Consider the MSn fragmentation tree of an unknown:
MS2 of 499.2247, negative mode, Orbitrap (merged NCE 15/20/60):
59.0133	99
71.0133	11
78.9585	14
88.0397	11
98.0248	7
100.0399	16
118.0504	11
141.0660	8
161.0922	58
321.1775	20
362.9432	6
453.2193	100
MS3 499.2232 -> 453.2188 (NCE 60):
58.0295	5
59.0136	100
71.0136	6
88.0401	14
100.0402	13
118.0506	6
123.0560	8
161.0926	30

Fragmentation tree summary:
C18H35N4O12- -(CH2O2)-> C17H33N4O10-
{"adduct": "[M+HCOO]-", "formula": "C17H34N4O10", "name": "ribostamycin", "smiles": "NCC1OC(OC2C(N)CC(N)C(O)C2OC2OC(CO)C(O)C2O)C(N)C(O)C1O", "main_genus": "Streptomyces"}
